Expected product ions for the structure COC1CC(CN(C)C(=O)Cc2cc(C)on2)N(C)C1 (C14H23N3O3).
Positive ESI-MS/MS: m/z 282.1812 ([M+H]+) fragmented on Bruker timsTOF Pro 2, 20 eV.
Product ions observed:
strong (>30%): 128.1073 159.1496 282.1814
medium (5-30%): 96.0811
weak (<5%): 250.1555
